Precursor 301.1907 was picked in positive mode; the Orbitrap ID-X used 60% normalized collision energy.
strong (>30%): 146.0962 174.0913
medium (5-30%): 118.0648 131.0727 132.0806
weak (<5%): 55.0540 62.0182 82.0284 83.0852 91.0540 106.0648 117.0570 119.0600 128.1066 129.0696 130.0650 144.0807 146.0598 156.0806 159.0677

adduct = [M+H]+
formula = C18H24N2O2
smiles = Cc1ccc(N2CC(NC(=O)C3CCCCC3)CC2=O)cc1
